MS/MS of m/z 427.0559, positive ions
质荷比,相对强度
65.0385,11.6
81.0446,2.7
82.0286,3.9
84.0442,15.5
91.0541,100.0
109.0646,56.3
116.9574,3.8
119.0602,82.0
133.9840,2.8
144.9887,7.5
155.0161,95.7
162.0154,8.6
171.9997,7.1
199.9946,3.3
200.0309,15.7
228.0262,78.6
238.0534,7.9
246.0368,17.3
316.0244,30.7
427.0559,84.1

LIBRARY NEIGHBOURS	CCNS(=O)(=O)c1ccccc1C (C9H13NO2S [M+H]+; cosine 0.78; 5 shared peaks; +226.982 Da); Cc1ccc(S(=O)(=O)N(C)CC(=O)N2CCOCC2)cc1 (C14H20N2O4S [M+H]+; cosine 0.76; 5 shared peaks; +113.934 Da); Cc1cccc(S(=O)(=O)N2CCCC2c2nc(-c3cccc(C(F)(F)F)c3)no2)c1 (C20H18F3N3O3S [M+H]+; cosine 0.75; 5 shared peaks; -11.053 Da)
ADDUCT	[M+H]+
NEUTRAL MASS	426.0490
FORMULA	C16H18N4O4S3
FRAGMENTS	228.0262 C8H10N3OS2+; 155.0161 C7H7O2S+; 91.0541 C7H7+
SMILES	CCSc1nnc(NC(=O)C2CCC(=O)N2S(=O)(=O)c2ccc(C)cc2)s1
NAME	N-[5-(ETHYLSULFANYL)-1,3,4-THIADIAZOL-2-YL]-1-(4-METHYLBENZENESULFONYL)-5-OXOPYRROLIDINE-2-CARBOXAMIDE
INSTRUMENT	Orbitrap ID-X
COLLISION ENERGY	merged NCE 20/30/60
